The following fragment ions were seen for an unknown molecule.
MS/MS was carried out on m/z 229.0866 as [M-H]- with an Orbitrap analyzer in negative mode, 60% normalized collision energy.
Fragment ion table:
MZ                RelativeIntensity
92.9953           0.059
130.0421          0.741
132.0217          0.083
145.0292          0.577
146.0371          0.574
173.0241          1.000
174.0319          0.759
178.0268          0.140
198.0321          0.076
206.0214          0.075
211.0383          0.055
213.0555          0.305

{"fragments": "213.0555 C13H9O3-, 198.0321 C12H6O3-, 174.0319 C10H6O3-, 173.0241 C10H5O3-, 146.0371 C9H6O2-, 145.0292 C9H5O2-, 132.0217 C8H4O2-, 130.0421 C9H6O-", "formula": "C14H14O3", "rdbe": "8", "class": "Phenylpropanoids and polyketides > Coumarins and derivatives > Hydroxycoumarins", "groups": "phenol, benzene ring, prenyl", "smiles": "CC(C)=CCc1cc2ccc(=O)oc2cc1O", "name": "Demethylsuberosin"}
